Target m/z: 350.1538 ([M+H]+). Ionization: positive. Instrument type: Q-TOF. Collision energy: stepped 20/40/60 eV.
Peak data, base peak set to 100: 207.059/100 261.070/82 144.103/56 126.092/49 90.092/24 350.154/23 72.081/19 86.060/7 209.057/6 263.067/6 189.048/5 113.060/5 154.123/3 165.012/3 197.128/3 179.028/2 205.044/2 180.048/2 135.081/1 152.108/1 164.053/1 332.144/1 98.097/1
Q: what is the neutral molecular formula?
C17H23N3O3S
Predicted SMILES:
CC(CO)N(C)C(=O)CCn1cnc2sc3c(c2c1=O)CCCC3
